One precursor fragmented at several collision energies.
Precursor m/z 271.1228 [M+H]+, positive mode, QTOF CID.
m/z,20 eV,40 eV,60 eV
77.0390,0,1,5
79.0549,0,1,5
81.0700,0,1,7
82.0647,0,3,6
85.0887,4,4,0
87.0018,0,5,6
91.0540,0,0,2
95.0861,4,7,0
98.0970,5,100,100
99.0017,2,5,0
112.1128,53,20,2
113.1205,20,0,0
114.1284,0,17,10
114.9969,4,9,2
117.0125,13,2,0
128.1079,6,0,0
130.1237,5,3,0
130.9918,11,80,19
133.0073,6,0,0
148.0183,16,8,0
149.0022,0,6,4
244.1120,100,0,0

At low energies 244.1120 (C10H18N3O2S+) dominates the spectrum; 98.0970 (C6H12N+) does so at high energies.
Q: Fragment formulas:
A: 244.1120 C10H18N3O2S+, 130.9918 C3H3N2O2S+, 114.1284 C7H16N+, 113.1205 C7H15N+, 112.1128 C7H14N+, 98.0970 C6H12N+
Q: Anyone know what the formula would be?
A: C11H18N4O2S
Q: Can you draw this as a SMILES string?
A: CCCC(C#N)(CCC)NS(=O)(=O)c1c[nH]cn1
